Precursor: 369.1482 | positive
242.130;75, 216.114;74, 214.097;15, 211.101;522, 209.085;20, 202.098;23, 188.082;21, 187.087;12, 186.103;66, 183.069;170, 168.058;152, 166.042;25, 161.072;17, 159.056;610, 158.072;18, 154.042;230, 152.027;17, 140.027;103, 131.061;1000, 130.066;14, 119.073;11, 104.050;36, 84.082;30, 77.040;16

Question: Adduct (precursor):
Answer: [M+H]+
Question: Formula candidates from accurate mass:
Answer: C13H20F4N6S (+0.8 ppm), C16H22FN4O3P (-1.2 ppm), C20H21ClN4O (+1.5 ppm), C17H22ClFN4O2 (-1.7 ppm), C20H20F4O2 (+2.7 ppm); 99 CHNOPSFCl formulas within 10 ppm
Question: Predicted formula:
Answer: C20H21ClN4O
Question: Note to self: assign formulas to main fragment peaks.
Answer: 211.101 C11H16ClN2+, 159.056 C9H7N2O+, 131.061 C8H7N2+
Question: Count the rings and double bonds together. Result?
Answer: 12
Question: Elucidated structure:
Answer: c12ccccc1[nH]nc2CC(=O)N1CCCN(c2ccccc2Cl)CC1
Question: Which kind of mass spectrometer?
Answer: Bruker timsTOF Pro 2
Question: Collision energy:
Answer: 40 eV
Question: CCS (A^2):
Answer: 183.4
